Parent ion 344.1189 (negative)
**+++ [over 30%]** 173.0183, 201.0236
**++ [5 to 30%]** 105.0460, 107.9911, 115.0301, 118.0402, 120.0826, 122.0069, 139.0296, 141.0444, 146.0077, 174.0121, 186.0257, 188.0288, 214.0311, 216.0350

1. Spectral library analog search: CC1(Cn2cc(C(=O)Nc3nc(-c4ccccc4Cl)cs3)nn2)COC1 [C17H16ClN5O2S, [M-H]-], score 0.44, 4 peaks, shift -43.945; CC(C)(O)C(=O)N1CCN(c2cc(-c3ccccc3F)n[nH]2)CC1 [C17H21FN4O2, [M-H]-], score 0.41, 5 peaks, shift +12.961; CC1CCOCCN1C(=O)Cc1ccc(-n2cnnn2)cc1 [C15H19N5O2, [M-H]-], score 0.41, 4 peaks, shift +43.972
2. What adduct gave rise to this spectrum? [M-H]-
3. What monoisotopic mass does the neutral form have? 345.1259
4. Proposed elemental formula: C16H19N5O2S
5. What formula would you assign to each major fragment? 216.0350 C9H6N5S-; 201.0236 C9H5N4S-
6. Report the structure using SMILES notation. CCOC(=O)C(C)C(C)Nc1ccc2nnc(-c3ccsc3)n2n1
7. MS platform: Bruker timsTOF Pro 2
8. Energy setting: 60 eV
9. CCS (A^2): 180.2
